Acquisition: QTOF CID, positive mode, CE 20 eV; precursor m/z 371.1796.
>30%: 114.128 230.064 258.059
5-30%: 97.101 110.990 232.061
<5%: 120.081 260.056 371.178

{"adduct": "[M+H]+", "neutral_mass": "370.1715", "formula": "C21H26N2O2S", "rdbe": "10", "smiles": "O=C(NC(Cc1ccccc1)C(=O)NCC1CCCCC1)c1cccs1", "name": "(2S)-N-(cyclohexylmethyl)-3-phenyl-2-[(thiophen-2-yl)formamido]propanamide"}
